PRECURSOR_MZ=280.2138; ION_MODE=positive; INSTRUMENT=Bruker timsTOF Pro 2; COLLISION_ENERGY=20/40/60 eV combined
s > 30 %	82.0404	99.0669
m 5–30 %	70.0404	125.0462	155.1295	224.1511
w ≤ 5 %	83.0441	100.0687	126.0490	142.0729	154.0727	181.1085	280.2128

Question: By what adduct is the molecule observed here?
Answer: [M+H]+
Question: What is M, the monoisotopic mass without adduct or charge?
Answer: 279.2059
Question: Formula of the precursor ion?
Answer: C14H26N5O+
Question: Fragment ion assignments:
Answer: 125.0462 C4H5N4O+, 99.0669 C3H7N4+, 82.0404 C3H4N3+
Question: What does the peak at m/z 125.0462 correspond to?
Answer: C4H5N4O+
Question: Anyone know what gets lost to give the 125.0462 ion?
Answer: C10H21N
Question: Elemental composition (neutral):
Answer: C14H25N5O
Question: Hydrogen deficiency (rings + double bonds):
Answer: 5
Question: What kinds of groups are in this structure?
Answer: urea
Question: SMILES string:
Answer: CC1(CCNC(=O)NCc2ncnn2C(C)(C)C)CC1
